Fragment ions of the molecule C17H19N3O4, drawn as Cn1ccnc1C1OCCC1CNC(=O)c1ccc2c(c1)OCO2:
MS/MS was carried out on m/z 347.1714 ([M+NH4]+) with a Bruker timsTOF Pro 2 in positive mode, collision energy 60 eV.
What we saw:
83.0580:27 95.0489:999[C6H7O+] 107.0608:42[C6H7N2+] 108.0552:143 133.0634:27 148.0865:567[C8H10N3+] 159.0745:27 194.0901:34
